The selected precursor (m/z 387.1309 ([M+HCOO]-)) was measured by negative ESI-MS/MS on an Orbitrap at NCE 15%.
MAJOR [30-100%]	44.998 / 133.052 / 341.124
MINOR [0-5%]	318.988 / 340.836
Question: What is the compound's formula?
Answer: C17H18N4O4
Question: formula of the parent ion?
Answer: C18H19N4O6-
Question: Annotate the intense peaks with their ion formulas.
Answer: 341.124 C17H17N4O4-, 133.052 C6H5N4-
Question: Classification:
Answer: Nucleosides, nucleotides, and analogues > Pyrrolopyrimidine nucleosides and nucleotides
Question: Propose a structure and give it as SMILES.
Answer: Nc1ncnc2c1ccn2C1OC(C(O)c2ccccc2)C(O)C1O
